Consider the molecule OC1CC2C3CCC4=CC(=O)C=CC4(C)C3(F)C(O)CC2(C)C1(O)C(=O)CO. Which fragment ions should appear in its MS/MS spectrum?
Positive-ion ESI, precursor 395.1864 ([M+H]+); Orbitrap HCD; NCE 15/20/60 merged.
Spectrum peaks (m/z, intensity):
105.069	30
121.064	63
145.064	29
147.080	73
159.080	34
171.080	45
185.096	30
209.096	29
223.111	33
225.127	100
237.127	44
293.153	34
321.148	46
339.159	54
357.169	97
375.180	48
